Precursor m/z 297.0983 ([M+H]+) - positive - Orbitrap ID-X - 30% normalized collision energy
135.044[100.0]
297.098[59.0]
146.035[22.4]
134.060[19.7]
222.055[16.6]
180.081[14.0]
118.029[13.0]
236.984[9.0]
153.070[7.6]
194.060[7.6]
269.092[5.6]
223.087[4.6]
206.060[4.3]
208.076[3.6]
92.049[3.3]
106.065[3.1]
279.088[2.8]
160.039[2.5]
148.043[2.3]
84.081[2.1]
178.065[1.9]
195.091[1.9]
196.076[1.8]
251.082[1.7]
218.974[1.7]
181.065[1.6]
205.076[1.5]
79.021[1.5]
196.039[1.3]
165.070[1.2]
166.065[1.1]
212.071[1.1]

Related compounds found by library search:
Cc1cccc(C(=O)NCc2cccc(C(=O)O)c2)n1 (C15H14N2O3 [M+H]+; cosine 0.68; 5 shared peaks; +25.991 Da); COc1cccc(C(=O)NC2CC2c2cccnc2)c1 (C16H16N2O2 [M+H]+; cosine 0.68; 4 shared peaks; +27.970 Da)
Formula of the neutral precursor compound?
C15H12N4O3
Can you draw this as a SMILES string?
O=C(O)c1cccc(CNC(=O)c2ccc3n[nH]nc3c2)c1
